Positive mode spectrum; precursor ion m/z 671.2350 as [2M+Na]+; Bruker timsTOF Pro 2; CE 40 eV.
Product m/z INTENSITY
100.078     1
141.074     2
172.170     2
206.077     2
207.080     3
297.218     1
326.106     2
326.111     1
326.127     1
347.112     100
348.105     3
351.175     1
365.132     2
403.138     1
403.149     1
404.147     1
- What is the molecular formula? C17H16N4O3
- Substructures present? amide, benzene ring, furan, pyrazole
- Suggested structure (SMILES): CC(NC(=O)c1cc(-c2ccco2)nn1-c1ccccc1)C(N)=O
